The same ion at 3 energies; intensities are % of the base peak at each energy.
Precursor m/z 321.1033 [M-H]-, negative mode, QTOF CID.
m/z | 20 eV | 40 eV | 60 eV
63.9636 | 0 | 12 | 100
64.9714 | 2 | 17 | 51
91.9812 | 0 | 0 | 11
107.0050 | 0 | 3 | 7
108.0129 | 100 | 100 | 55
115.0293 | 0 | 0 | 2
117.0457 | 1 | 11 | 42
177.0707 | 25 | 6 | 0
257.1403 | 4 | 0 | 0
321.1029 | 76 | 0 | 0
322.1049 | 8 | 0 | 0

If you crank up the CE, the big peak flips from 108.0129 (C2H6NO2S-) to 63.9636 (O2S-).
What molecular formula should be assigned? C14H18N4O3S. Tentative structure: CCNS(=O)(=O)C1CCN(C(=O)c2cnn3ccccc23)C1.
